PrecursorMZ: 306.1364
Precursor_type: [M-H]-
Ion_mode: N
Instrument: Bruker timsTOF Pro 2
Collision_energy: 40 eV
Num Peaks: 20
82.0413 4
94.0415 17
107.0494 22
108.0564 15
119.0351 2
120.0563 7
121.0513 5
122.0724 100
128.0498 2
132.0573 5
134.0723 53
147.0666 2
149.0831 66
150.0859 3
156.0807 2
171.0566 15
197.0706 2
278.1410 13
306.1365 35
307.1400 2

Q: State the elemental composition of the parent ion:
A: C17H16N5O-
Q: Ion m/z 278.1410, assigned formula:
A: C16H16N5-
Q: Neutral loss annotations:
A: CO (carbon monoxide) to 278.1410
Q: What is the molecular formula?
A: C17H17N5O
Q: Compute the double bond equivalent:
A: 12
Q: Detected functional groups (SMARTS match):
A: amide; benzene ring; pyridine; piperidine
Q: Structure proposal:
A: O=C(c1ccc2ccccc2n1)N1CCC(c2nnc[nH]2)CC1
